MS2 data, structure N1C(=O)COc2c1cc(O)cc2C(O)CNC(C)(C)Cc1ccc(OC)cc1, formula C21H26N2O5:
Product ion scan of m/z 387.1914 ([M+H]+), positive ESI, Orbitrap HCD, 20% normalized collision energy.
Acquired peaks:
387.1904 131 C21H27N2O5+
225.0867 275 C10H13N2O4+
207.0761 785 C10H11N2O3+
163.1115 999 C11H15O+
121.0646 36 C8H9O+
